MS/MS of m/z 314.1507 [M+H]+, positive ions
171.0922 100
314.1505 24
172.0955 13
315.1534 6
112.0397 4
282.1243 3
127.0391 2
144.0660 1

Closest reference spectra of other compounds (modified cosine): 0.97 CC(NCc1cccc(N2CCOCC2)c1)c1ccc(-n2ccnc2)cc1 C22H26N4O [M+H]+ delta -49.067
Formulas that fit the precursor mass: C17H19N3O3 (+2.5 ppm), C16H24ClNO3 (-3.3 ppm), C9H23N5O5S (+4.6 ppm), C17H19F4N (-6.2 ppm), C10H24FN5OS2 (+8.9 ppm); 34 CHNOPSFCl formulas within 10 ppm
Provide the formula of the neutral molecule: C17H19N3O3
Main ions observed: 171.0922 C11H11N2+, 112.0397 C5H6NO2+
Structure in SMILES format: COC(=O)C1CC1C(=O)NC(C)c1cccc(-n2cccn2)c1
Which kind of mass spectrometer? Bruker timsTOF Pro 2
CE: 20 eV
CCS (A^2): 168.2
